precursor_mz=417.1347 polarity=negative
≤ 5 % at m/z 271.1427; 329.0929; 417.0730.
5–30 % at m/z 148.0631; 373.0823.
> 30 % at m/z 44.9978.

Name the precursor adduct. [M+HCOO]-
What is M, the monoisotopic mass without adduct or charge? 372.1368
Candidate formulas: C17H20N6O2S (-0.9 ppm), C14H18F2N6O4 (+2.0 ppm), C12H20F4N6OS (+2.6 ppm); 55 CHNOPSFCl formulas within 5 ppm
What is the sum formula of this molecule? C17H20N6O2S
Proposed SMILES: O=C(CCc1nc(-c2cccs2)no1)N1CCC(Cn2ccnn2)CC1
Instrument: Orbitrap ID-X, MSn scans merged into one pseudo-MS2
Energy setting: stepped or merged NCE 15/20/40/60
